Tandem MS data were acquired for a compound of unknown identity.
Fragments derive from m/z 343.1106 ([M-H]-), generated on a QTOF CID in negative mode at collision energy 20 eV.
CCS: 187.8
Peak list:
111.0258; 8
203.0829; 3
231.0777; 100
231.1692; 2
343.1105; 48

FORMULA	C18H17FN2O4
SMILES	c1cc(F)cc(OCC(C)NC(=O)c2cccc3c2OCC(=O)N3)c1
